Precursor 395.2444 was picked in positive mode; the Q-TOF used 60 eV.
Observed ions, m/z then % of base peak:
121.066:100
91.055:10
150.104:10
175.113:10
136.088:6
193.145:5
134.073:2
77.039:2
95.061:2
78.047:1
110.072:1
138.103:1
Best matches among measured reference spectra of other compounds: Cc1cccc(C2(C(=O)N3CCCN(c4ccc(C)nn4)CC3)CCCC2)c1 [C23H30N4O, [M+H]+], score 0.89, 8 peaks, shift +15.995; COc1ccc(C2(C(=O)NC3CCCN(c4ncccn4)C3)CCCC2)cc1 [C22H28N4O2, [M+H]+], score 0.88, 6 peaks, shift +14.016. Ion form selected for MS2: [M+H]+. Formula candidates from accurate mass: C23H30N4O2 (+0.6 ppm), C18H36FN2O4P (-6.5 ppm), C19H36ClFN2O3 (-6.9 ppm), C20H34N4O2S (-7.9 ppm), C21H40Cl2O2 (-8.7 ppm); 45 CHNOPSFCl formulas within 10 ppm. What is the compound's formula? C23H30N4O2. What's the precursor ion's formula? C23H31N4O2+. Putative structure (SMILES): COc1cccc(C2(C(=O)N3CCCN(c4ccc(C)nn4)CC3)CCCC2)c1.
